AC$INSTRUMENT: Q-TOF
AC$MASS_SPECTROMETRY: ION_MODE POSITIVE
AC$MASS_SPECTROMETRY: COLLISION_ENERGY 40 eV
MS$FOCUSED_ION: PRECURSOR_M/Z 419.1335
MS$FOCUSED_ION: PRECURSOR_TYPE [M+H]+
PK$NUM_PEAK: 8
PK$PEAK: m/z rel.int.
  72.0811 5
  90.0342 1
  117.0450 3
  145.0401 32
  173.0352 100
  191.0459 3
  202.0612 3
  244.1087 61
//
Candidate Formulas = C11H20F2N6O9 (+0.6 ppm), C12H28Cl2N8S2 (+1.6 ppm), C20H17F3N4O3 (+2.3 ppm), C14H24F2N2O8S (+9.8 ppm); 213 CHNOPSFCl formulas within 10 ppm
Formula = C20H17F3N4O3
Fragments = 145.0401 C8H5N2O+; 72.0811 C4H10N+
Smiles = CCCN(CC(=O)Nc1ccc(F)c(F)c1F)C(=O)c1n[nH]c(=O)c2ccccc12
